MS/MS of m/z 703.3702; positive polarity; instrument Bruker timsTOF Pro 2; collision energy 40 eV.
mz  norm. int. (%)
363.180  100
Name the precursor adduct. [2M+Na]+. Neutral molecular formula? C19H24N4O2. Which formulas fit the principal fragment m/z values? 363.180 C19H24N4NaO2+.
